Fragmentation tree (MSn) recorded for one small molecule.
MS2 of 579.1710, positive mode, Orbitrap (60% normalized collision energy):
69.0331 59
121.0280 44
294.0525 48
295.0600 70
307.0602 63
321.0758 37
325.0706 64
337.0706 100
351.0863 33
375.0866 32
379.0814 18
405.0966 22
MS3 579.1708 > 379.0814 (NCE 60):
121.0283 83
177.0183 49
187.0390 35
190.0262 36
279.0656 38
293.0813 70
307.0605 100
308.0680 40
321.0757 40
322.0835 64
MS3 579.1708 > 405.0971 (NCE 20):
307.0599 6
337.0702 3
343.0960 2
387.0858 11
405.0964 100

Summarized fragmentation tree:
C27H31O14+ -(C6H16O7)-> C21H15O7+
C27H31O14+ -(C4H14O7)-> C23H17O7+
{"adduct": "[M+H]+", "formula": "C27H30O14", "np_class": "Shikimates and Phenylpropanoids > Flavonoids > Flavones", "name": "Isoviolanthin", "smiles": "OC1C(c2c(O)c(C3OC(CO)C(O)C(O)C3O)c3oc(-c4ccc(O)cc4)cc(=O)c3c2O)OC(C)C(O)C1O", "main_genus": "Angiopteris"}
